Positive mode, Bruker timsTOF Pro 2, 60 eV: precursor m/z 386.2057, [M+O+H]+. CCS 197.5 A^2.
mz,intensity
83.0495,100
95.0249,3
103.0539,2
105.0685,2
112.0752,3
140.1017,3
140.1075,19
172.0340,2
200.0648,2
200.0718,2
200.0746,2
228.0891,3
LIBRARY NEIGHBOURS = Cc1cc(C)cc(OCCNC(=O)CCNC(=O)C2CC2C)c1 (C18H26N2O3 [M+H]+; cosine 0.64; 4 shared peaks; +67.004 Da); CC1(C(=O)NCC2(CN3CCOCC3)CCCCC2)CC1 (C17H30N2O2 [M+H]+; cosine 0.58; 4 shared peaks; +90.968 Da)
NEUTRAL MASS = 369.2028
CANDIDATE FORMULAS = C16H36ClN3S2 (-1.1 ppm), C19H26F3N3O (+1.9 ppm), C16H28ClN7O (-2.4 ppm), C17H31F3NO2P (-2.6 ppm), C17H28FN5OS (+9.9 ppm); 46 CHNOPSFCl formulas within 10 ppm
FORMULA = C19H26F3N3O
PRECURSOR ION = C19H27F3N3O2+
SMILES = CC1CC1C(=O)NCCCN1CCN(c2cccc(C(F)(F)F)c2)CC1
NAME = 2-methyl-N-(3-{4-[3-(trifluoromethyl)phenyl]piperazin-1-yl}propyl)cyclopropane-1-carboxamide
